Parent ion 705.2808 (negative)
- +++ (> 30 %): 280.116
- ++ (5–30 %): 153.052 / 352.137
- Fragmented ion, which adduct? [2M-H]-
- Proposed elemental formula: C18H21F2NO4
- What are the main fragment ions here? 352.137 C18H20F2NO4-, 280.116 C15H16F2NO2-
- Write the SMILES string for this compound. O1CCC(N(CCC(=O)O)C(=O)C2CC2c2ccc(F)c(F)c2)CC1
- Instrument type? Bruker timsTOF Pro 2
- CE: 60 eV
- Collision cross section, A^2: 261.2
